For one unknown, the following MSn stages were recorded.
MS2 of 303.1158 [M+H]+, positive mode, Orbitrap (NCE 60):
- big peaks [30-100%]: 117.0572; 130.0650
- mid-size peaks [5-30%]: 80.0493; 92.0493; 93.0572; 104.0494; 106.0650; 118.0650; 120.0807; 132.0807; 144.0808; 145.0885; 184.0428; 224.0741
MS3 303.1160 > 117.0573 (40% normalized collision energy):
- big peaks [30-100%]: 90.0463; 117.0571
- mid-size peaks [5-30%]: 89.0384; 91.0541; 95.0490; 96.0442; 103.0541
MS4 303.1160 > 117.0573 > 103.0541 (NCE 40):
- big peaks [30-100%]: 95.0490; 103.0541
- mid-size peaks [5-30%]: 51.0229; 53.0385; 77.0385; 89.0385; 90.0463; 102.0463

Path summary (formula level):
C16H19N2O2S+ -(C8H12NO2S)-> C8H7N+ -(N)-> C8H7+
{"formula": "C16H18N2O2S", "smiles": "CS(=O)(=O)c1ccccc1N1CCCC1c1cccnc1"}
